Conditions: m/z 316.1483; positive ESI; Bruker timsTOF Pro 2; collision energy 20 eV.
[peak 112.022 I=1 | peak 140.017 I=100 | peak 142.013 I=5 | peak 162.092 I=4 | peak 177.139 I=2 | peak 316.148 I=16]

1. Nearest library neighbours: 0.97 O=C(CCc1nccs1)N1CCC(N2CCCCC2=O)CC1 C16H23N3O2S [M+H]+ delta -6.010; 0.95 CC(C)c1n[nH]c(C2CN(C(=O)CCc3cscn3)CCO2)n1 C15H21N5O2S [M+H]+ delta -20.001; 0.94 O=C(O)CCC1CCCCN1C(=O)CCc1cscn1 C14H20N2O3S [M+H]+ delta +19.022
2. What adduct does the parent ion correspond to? [M+H]+
3. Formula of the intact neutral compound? C17H21N3OS
4. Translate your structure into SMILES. Cc1cccc(N2CCN(C(=O)CCc3nccs3)CC2)c1
